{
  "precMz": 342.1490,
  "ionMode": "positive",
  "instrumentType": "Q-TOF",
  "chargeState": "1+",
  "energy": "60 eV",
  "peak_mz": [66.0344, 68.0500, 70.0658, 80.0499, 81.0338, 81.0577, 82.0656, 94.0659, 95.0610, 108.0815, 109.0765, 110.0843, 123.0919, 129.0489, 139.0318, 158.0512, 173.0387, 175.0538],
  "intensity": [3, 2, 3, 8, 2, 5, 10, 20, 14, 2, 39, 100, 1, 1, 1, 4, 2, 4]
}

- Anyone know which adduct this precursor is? [M+H]+
- Neutral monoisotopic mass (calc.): 341.1409
- Parent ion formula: C15H24N3O4S+
- Key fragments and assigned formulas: 110.0843 C6H10N2+; 109.0765 C6H9N2+; 95.0610 C5H7N2+; 94.0659 C6H8N+; 82.0656 C5H8N+
- State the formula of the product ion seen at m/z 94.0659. C6H8N+
- Precursor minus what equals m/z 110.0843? C9H14NO4S
- From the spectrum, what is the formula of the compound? C15H23N3O4S
- Calc. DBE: 6
- Detected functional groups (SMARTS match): ester; methoxy; sulfonamide; pyrazole
- Give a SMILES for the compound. COC(=O)C1(N(C2CC2)S(=O)(=O)c2c(C)nn(C)c2C)CCC1
- Can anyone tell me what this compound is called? methyl 1-(N-cyclopropyl-1,3,5-trimethyl-1H-pyrazole-4-sulfonamido)cyclobutane-1-carboxylate
